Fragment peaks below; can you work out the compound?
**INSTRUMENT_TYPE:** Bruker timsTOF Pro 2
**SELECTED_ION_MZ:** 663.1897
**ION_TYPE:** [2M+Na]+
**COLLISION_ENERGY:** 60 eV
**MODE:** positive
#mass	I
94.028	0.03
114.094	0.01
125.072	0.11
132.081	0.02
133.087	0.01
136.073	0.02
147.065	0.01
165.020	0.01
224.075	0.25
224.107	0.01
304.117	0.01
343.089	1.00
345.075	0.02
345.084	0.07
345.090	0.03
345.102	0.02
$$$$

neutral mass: 320.0995
precursor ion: C32H34F2N4NaO4S2+
formula: C16H17FN2O2S
rdbe: 9
groups: urea; benzene ring; thiophene; aryl fluoride
smiles: O=C(NCc1cc2cc(F)ccc2s1)NC1CC2CCC1O2
